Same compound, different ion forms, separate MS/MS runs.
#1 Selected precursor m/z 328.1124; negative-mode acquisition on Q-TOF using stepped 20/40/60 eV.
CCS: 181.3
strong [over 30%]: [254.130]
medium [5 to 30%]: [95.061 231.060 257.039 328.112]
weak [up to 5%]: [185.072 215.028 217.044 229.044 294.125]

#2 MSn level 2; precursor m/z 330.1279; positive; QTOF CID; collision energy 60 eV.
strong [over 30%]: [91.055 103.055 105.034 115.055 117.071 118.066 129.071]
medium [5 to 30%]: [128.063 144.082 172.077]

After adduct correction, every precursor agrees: 329.1197 from 328.1124 as [M-H]-, 329.1206 from 330.1279 as [M+H]+.
Question: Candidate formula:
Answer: C17H19N3O2S
Question: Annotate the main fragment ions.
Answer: from the [M-H]- precursor, 257.039 C13H9N2O2S-; 231.060 C12H11N2OS-; 185.072 C11H9N2O-
Question: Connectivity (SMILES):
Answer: Cc1c(-c2ccccc2)[nH]c(SCC(=O)NCC2CC2)nc1=O
